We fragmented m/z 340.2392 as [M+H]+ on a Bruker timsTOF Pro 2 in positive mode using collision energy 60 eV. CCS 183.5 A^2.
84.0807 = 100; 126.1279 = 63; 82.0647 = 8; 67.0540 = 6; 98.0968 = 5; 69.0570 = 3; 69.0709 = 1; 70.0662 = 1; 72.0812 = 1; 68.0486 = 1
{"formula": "C21H29N3O", "precursor_ion": "C21H30N3O+", "groups": "amide; tertiary amine; benzene ring; piperidine", "smiles": "CC(C)N1CCC(N(C)CC(=O)Nc2cccc3ccccc23)CC1"}
